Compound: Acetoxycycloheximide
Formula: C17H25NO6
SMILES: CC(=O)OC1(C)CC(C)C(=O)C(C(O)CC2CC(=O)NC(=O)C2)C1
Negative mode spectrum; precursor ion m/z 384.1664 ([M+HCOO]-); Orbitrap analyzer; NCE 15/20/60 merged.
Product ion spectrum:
{"msms": {"44.9978": 32, "69.0342": 18, "154.0506": 100, "278.1376": 19}}
